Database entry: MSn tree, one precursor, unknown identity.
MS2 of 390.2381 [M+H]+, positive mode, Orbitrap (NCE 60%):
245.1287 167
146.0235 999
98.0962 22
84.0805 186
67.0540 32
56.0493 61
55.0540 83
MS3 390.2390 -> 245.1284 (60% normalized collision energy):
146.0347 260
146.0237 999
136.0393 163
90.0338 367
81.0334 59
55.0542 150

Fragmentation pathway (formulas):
C21H32N3O4+ -(C7H15NO2)-> C14H17N2O2+
Formula	C21H31N3O4
Smiles	O=C(Nc1ccc(C(=O)N2CCCCCC2)cc1)N1CCC(OCCO)CC1
